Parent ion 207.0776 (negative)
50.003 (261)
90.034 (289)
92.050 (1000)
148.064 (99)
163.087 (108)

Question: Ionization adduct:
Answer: [M-H]-
Question: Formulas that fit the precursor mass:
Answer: C10H12N2O3 (+0.4 ppm), C8H14F2N2S (+1.4 ppm), C5H13ClN6O (+4.5 ppm)
Question: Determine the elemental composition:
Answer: C10H12N2O3
Question: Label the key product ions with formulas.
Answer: 163.087 C9H11N2O-; 92.050 C6H6N-; 90.034 C6H4N-
Question: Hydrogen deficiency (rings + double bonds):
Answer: 6
Question: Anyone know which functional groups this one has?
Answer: carboxylic acid; amide; pyridine
Question: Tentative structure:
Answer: Cc1nc(C(=O)N(C)C)ccc1C(=O)O
Question: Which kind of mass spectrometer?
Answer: Orbitrap ID-X
Question: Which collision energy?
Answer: NCE 60%
